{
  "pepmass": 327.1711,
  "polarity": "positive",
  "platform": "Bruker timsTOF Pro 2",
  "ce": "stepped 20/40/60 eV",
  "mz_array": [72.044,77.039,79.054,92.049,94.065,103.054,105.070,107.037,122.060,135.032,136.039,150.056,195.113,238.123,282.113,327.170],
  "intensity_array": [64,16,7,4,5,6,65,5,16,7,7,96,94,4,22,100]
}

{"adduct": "[M+H]+", "formula": "C19H22N2O3", "smiles": "COc1cc(C(=O)N(C)C)ccc1NC(=O)Cc1ccccc1C"}
